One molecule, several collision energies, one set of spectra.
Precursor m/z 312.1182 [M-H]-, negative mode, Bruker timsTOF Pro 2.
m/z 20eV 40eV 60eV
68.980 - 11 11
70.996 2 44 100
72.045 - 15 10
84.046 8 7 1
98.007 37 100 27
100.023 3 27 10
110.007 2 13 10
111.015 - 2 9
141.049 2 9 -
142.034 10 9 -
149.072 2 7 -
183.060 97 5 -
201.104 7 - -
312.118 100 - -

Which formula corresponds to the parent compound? C17H19N3OS. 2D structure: c1[nH]c2ccccc2c1CCC(=O)N(C)Cc1scnc1C.
